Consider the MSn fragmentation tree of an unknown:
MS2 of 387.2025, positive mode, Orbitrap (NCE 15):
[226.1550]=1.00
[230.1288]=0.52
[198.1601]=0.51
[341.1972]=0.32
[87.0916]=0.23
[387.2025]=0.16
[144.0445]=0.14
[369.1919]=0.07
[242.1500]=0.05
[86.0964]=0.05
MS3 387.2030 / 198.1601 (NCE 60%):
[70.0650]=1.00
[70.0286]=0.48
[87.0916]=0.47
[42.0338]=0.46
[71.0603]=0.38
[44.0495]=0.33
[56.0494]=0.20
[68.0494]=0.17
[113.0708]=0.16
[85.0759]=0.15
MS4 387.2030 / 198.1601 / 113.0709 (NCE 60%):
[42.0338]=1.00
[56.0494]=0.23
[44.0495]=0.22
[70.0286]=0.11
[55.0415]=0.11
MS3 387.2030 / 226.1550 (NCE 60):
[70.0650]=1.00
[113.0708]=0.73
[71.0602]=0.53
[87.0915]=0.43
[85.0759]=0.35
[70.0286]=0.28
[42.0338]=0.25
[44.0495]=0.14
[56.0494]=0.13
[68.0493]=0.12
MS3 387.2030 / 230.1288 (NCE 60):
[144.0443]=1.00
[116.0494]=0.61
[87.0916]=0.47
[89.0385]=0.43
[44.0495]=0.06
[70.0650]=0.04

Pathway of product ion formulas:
C20H27N4O4+, minus C10H7NO3 gives C10H20N3O+, minus C5H11N gives C5H9N2O+
C20H27N4O4+, minus C9H7NO2 gives C11H20N3O2+
C20H27N4O4+, minus C7H11NO3 gives C13H16N3O+
Which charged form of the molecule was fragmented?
[M+H]+
Molecular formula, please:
C20H26N4O4
Structure, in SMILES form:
CCC(C)C(NC(=O)N1CCN(C(=O)c2cc3ccccc3[nH]2)CC1)C(=O)O
